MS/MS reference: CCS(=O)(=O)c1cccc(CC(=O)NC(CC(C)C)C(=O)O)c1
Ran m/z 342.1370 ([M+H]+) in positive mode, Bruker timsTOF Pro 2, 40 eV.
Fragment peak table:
mass/charge,Intensity
86.0969,88
90.0484,5
91.0553,9
98.0961,3
118.0421,3
132.1027,3
144.0676,4
155.0175,17
156.1395,9
157.0734,3
183.0471,100
185.0436,5
245.0763,3
Ion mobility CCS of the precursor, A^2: 188.1
